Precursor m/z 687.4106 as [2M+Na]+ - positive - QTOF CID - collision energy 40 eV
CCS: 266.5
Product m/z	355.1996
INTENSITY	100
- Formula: C19H28N2O3
- Which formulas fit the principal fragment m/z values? 355.1996 C19H28N2NaO3+
